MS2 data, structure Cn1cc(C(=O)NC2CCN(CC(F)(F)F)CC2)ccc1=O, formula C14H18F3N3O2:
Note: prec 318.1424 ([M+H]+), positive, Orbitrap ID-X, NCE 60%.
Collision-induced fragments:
164.0682	2	C7H9F3N+
153.0659	5	C7H9N2O2+
136.0393	100	C7H6NO2+
112.0367	2	C3H5F3N+
109.0282	2
108.0442	16	C6H6NO+
95.0125	19
80.0492	6	C5H6N+
68.0492	5	C4H6N+
42.0337	3	C2H4N+
